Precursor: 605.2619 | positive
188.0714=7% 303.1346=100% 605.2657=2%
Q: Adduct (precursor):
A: [2M+H]+
Q: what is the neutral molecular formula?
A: C16H18N2O4
Q: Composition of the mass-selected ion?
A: C32H37N4O8+
Q: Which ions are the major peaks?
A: 303.1346 C16H19N2O4+, 188.0714 C11H10NO2+
Q: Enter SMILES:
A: C(=O)(c1ccc(N2CCCC2=O)cc1)N1CCCC1C(=O)O
Q: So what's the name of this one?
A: (2R)-1-[4-(2-oxopyrrolidin-1-yl)benzoyl]pyrrolidine-2-carboxylic acid
Q: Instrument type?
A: Bruker timsTOF Pro 2
Q: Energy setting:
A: 20 eV
Q: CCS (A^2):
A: 238.7
